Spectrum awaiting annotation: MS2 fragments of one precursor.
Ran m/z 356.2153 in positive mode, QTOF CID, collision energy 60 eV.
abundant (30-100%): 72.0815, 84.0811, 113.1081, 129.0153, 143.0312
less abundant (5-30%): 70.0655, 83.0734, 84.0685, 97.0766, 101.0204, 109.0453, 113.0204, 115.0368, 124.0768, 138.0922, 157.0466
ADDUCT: [M+H]+
FORMULA: C18H27F2N3O2
GROUPS: amide; tertiary amine; benzene ring; piperazine; aryl fluoride
SMILES: CN(C)CCN1CCN(C(=O)CCCOc2ccc(F)cc2F)CC1
